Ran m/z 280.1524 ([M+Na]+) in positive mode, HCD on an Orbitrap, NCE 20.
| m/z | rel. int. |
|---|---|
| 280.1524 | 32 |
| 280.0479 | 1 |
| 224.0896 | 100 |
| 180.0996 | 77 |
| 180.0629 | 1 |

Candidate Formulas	C13H23NO4 (+1.8 ppm), C14H19N5 (-3.4 ppm)
Formula	C13H23NO4
Fragments	224.0896 C9H15NNaO4+, 180.0996 C8H15NNaO2+
Smiles	COC(=O)C1(C)CCCN(C(=O)OC(C)(C)C)C1
